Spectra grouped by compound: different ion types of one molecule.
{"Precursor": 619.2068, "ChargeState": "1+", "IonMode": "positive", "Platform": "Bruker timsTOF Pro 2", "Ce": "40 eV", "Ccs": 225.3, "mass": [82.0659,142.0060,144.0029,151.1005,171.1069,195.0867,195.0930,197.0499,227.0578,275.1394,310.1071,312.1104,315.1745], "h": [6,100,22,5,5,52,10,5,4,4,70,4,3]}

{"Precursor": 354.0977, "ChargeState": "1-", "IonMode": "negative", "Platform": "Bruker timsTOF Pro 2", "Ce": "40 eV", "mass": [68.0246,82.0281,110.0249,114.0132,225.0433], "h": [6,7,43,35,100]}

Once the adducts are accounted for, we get 309.0998 from 619.2068 as [2M+H]+, 309.0995 from 354.0977 as [M+HCOO]-.
Composition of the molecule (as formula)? C13H16ClN5O2
Assign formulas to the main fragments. from the [M+HCOO]- precursor, 225.0433 C10H10ClN2O2-, 114.0132 C5H5ClN-, 110.0249 C5H4NO2-, 82.0281 C4H4NO-, 68.0246 C2H2N3-
Any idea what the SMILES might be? Clc1cc(C(=O)N2CCC(O)(Cn3ccnn3)C2)n(C)c1
Name: 1-(4-chloro-1-methyl-1H-pyrrole-2-carbonyl)-3-[(1H-1,2,3-triazol-1-yl)methyl]pyrrolidin-3-ol
